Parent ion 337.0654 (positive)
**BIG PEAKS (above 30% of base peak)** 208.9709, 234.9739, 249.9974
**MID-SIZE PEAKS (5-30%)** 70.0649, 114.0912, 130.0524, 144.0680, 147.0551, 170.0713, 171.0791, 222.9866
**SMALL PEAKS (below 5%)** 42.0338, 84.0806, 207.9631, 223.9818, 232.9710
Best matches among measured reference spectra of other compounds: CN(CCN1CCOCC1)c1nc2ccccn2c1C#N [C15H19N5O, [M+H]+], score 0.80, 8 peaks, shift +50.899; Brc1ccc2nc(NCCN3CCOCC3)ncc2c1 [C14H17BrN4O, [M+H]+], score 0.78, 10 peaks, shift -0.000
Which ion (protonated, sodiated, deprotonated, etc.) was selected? [M+H]+
Candidate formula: C14H17BrN4O
Structure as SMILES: Brc1cnc(NCCN2CCOCC2)c2ncccc12
Putative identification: 5-bromo-N-[2-(morpholin-4-yl)ethyl]-1,7-naphthyridin-8-amine
MS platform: Orbitrap ID-X
Which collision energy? NCE 60%
